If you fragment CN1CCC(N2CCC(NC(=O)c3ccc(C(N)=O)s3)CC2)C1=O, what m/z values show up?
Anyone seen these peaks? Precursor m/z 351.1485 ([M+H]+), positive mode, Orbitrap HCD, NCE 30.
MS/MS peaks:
99.092:72[C5H11N2+] 110.096:289[C7H12N+] 127.086:999[C6H11N2O+] 179.118:150[C10H15N2O+] 181.133:972[C10H17N2O+] 237.069:92[C11H13N2O2S+] 280.111:613[C13H18N3O2S+] 351.148:336[C16H23N4O3S+]
